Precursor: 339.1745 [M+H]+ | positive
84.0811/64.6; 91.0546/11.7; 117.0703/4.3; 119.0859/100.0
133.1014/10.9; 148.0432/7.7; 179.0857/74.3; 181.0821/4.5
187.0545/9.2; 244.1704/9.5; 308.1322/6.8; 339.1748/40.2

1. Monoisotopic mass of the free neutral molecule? 338.1664
2. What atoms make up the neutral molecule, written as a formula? C17H26N2O3S
3. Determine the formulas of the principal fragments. 308.1322 C16H22NO3S+, 244.1704 C16H22NO+, 148.0432 C5H10NO2S+, 133.1014 C10H13+, 119.0859 C9H11+, 117.0703 C9H9+, 91.0546 C7H7+, 84.0811 C5H10N+
4. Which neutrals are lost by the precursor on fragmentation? CH5N (methylamine) to 308.1322
5. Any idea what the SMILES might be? CNS(=O)(=O)C1CCCN(C(=O)CCc2ccc(C)cc2C)C1
6. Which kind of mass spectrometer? Bruker timsTOF Pro 2
7. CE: stepped 20/40/60 eV
8. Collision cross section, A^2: 177.1
